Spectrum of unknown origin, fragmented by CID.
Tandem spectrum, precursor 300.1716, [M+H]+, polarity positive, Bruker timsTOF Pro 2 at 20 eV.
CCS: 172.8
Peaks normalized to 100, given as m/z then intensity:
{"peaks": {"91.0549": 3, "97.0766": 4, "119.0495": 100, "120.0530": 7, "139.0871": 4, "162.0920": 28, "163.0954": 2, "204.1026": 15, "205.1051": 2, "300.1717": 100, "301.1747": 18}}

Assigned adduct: [M+H]+. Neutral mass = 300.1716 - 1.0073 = 299.1643 Da.
Mass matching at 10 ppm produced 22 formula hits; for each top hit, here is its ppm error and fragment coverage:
C14H22FN3O3 -0.7 ppm, 77%
C15H26NO3P -2.4 ppm, 72%
C17H21N3O2 +3.2 ppm, 84%
C14H25N3O2S -8.1 ppm, 77%
C10H18FN9O +8.3 ppm, 76%
Of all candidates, C17H21N3O2 explains the product ions best (+3.2 ppm, RDBE 9).
Fragment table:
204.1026 C12H14NO2+, loss of C5H8N2
162.0920 C10H12NO+, loss of C7H10N2O
139.0871 C7H11N2O+, loss of C10H11NO
119.0495 C8H7O+, loss of C9H15N3O
97.0766 C5H9N2+, loss of C12H13NO2
Annotated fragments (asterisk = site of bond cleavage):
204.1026 *C1COCCN1C(=O)c1ccccc1C
162.0920 *CCN(*)C(=O)c1ccccc1C
139.0871 *OCC(*)c1c(C)n[nH]c1C
119.0495 *C(=O)c1ccccc1C
Formula C17H21N3O2 - structure Cc1ccccc1C(=O)N1CCOCC1c1c(C)n[nH]c1C.
